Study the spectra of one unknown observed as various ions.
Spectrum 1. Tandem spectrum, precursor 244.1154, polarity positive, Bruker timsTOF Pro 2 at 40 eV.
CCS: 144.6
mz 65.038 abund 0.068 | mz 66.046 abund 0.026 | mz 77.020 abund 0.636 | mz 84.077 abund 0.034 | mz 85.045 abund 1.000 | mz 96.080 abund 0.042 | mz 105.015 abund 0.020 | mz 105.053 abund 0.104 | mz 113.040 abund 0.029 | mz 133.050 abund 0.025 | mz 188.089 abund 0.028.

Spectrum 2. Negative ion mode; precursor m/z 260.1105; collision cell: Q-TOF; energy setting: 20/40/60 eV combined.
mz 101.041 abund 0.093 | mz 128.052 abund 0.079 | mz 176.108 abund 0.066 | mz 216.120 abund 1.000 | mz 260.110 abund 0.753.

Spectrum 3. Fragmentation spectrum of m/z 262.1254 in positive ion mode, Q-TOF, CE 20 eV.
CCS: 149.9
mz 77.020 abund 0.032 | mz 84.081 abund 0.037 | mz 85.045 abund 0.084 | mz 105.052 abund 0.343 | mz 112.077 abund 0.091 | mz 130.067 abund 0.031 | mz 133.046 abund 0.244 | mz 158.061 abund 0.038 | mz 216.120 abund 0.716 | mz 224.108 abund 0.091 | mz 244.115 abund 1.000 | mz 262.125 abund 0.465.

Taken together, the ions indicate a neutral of 261.1187 from 244.1154 as [M+H-H2O]+; 261.1178 from 260.1105 as [M-H]-; 261.1181 from 262.1254 as [M+H]+.
Formula: C12H17F2NO3
Fragments: from the [M+H]+ precursor, 244.115 C12H16F2NO2+; 216.120 C11H16F2NO+; 133.046 C6H7F2O+; 112.077 C6H10NO+; 105.052 C5H7F2+
Smiles: O=C(O)C1CCCN(C(=O)C2(C(F)F)CCC2)C1
Name: 1-[1-(difluoromethyl)cyclobutanecarbonyl]piperidine-3-carboxylic acid
